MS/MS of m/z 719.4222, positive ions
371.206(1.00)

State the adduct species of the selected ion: [2M+Na]+
Mass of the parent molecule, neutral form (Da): 348.2161
Proposed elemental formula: C18H28N4O3
Molecular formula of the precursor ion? C36H56N8NaO6+
Assigned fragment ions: 371.206 C18H28N4NaO3+
RDB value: 7
Instrument: Bruker timsTOF Pro 2
Energy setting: 60 eV
CCS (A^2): 277.2
